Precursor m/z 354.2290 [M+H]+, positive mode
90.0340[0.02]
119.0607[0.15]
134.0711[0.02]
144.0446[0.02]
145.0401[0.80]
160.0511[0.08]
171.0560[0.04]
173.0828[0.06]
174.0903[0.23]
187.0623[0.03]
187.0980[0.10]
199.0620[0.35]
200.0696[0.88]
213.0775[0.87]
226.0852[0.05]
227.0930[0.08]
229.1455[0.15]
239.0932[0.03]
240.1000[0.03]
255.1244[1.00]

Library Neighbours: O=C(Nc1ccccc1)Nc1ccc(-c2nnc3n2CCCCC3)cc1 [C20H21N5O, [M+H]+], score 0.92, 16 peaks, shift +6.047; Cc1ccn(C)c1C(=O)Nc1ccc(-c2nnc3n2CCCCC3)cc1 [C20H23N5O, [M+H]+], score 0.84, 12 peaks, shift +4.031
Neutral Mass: 353.2216
Candidate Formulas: C20H27N5O (+0.5 ppm), C12H31N7O3S (+2.3 ppm), C15H27F4N5 (+4.1 ppm); 23 CHNOPSFCl formulas within 10 ppm
Formula: C20H27N5O
Smiles: C1CCCCC1NC(=O)Nc1ccc(-c2nnc3n2CCCCC3)cc1
Instrument: Bruker timsTOF Pro 2
Collision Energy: 60 eV
Ccs: 202.0
